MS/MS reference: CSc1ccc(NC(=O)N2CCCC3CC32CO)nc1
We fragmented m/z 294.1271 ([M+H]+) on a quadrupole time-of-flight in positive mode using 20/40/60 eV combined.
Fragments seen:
mass=167.028 i=100.0 ann=C7H7N2OS+
mass=128.107 i=77.8 ann=C7H14NO+
mass=110.097 i=54.6 ann=C7H12N+
mass=294.127 i=50.1 ann=C14H20N3O2S+
mass=124.022 i=21.3 ann=C6H6NS+
mass=97.011 i=20.4
mass=141.048 i=14.0 ann=C6H9N2S+
mass=108.999 i=10.7 ann=C5H3NS+
mass=82.066 i=10.0 ann=C5H8N+
mass=152.004 i=8.5 ann=C6H4N2OS+
mass=80.050 i=7.0 ann=C5H6N+
mass=276.117 i=6.3 ann=C14H18N3OS+
mass=98.097 i=6.1 ann=C6H12N+
